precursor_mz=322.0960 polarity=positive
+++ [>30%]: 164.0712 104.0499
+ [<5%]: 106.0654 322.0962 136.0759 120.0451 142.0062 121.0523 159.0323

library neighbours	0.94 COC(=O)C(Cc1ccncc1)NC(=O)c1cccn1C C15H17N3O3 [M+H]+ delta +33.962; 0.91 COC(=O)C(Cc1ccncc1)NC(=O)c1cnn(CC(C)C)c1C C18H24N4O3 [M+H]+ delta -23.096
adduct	[M+H]+
formula	C15H16ClN3O3
rdbe	9
smiles	COC(=O)C(Cc1ccncc1)NC(=O)c1cc(Cl)cn1C
instrument	Bruker timsTOF Pro 2
collision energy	stepped 20/40/60 eV
ccs	180.2
